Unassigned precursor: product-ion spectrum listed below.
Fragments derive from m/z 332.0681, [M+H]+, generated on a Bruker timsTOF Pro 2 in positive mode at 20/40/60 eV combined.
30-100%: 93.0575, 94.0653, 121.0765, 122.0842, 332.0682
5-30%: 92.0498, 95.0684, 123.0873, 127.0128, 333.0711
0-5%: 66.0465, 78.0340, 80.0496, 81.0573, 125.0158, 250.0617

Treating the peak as [M+H]+ leaves a neutral of 332.0681 - 1.0073 = 331.0608 Da.
A 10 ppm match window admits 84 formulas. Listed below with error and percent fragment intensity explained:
C10H13F4N3O3S -1.7 ppm, 95%
C13H12F3N3O2S +1.8 ppm, 95%
C12H11F2N3O6 -2.3 ppm, 95%
C11H14F4NO4P +3.5 ppm, 95%
C10H11ClF5N5 -4.5 ppm, 95%
The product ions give C13H12F3N3O2S and C12H11F2N3O6 the same support; formula: C13H12F3N3O2S (+1.8 ppm, RDBE 8).
Candidate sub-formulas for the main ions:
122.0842 C7H10N2+, loss of C6H3F3NO2S
121.0765 C7H9N2+, loss of C6H4F3NO2S
94.0653 C6H8N+, loss of C7H5F3N2O2S
93.0575 C6H7N+, loss of C7H6F3N2O2S
92.0498 C6H6N+, loss of C7H7F3N2O2S
Record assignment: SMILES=c1ccc(C)nc1N(C)S(=O)(=O)c1ccc(C(F)(F)F)nc1; formula=C13H12F3N3O2S
